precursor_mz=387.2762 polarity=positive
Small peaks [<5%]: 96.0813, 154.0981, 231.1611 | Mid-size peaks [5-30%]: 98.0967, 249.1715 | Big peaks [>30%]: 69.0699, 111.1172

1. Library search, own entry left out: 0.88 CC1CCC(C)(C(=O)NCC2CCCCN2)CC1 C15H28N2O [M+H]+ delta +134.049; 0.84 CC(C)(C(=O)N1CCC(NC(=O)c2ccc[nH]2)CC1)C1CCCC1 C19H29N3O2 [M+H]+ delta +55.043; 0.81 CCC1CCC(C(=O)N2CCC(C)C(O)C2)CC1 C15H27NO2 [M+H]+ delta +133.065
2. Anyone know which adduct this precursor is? [M+H]+
3. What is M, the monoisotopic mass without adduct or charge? 386.2682
4. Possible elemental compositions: C22H34N4O2 (+1.9 ppm), C19H38ClF3N2 (+3.5 ppm), C18H30N10 (+8.9 ppm); 26 CHNOPSFCl formulas within 10 ppm
5. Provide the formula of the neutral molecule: C22H34N4O2
6. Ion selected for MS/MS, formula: C22H35N4O2+
7. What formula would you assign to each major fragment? 249.1715 C13H21N4O+, 111.1172 C8H15+, 98.0967 C6H12N+, 69.0699 C5H9+
8. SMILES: CC(=O)N(Cc1cncnc1)C1CCCN(C(=O)C(C)(C)C2CCCC2)CC1
9. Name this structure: N-[1-(2-cyclopentyl-2-methylpropanoyl)azepan-4-yl]-N-[(pyrimidin-5-yl)methyl]acetamide
10. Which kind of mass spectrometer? Bruker timsTOF Pro 2
11. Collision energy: 40 eV
12. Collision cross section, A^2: 196.6
